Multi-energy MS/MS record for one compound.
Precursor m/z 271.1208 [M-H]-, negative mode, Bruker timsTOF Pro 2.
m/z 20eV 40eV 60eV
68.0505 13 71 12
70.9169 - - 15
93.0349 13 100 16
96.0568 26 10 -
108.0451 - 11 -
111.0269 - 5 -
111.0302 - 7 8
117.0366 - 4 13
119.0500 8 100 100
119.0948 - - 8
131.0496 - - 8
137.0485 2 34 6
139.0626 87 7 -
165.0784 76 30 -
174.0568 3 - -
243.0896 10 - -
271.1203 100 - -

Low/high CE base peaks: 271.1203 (C14H15N4O2-) / 119.0500 (C8H7O-).
Fragment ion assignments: 243.0896 C12H11N4O2-, 165.0784 C7H9N4O-, 139.0626 C5H7N4O-, 137.0485 C5H5N4O-, 119.0500 C8H7O-, 96.0568 C4H6N3-, 93.0349 C6H5O-, 68.0505 C4H6N-. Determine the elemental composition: C14H16N4O2. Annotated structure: CCn1nncc1C(=O)NCC1Cc2ccccc2O1. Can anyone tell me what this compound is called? N-[(2,3-dihydro-1-benzofuran-2-yl)methyl]-1-ethyl-1H-1,2,3-triazole-5-carboxamide.
